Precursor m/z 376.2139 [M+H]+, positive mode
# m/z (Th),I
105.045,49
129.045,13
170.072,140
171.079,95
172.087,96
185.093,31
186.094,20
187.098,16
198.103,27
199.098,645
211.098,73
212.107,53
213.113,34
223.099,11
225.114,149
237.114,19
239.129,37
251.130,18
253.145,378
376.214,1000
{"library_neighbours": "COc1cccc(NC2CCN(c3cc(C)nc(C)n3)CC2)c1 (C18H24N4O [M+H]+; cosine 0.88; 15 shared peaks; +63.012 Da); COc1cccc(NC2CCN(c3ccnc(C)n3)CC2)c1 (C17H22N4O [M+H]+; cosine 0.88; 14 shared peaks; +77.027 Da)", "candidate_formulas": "C22H25N5O (+1.9 ppm), C16H32F3NO3S (+3.0 ppm), C11H27F2N7O5 (+6.5 ppm), C16H30ClN5O3 (+7.7 ppm); 42 CHNOPSFCl formulas within 10 ppm", "formula": "C22H25N5O", "fragments": "253.145 C15H17N4+; 225.114 C13H13N4+; 199.098 C11H11N4+; 172.087 C10H10N3+; 170.072 C10H8N3+", "name": "N-(3-methoxyphenyl)-1-[6-methyl-2-(pyridin-3-yl)pyrimidin-4-yl]piperidin-4-amine", "smiles": "COc1cccc(NC2CCN(c3cc(C)nc(-c4cccnc4)n3)CC2)c1", "instrument": "Bruker timsTOF Pro 2", "collision_energy": "stepped 20/40/60 eV", "ccs": "204.2"}
